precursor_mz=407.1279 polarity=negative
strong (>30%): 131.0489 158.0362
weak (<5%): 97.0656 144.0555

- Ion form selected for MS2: [M-H]-
- State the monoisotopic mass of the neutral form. 408.1353
- What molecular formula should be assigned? C22H21ClN4O2
- Connectivity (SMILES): Cc1noc(C)c1CCC(=O)Nc1nc2ccccc2n1Cc1ccc(Cl)cc1
- Which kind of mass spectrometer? Bruker timsTOF Pro 2
- CE: 60 eV
- CCS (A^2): 200.3
